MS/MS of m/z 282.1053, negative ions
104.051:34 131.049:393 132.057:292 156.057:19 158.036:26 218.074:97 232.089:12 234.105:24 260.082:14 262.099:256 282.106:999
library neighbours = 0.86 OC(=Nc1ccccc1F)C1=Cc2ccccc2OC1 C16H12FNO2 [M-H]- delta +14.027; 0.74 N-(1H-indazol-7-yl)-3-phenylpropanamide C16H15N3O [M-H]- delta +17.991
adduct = [M-H]-
formula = C16H14FN3O
fragments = 262.099 C16H12N3O-; 132.057 C7H6N3-; 131.049 C9H7O-
rdbe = 11
smiles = c1(F)ccccc1CCC(=O)Nc1cccc2cn[nH]c12
name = 3-(2-fluorophenyl)-N-(1H-indazol-7-yl)propanamide
instrument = Bruker timsTOF Pro 2
collision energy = 20/40/60 eV combined
ccs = 167.0
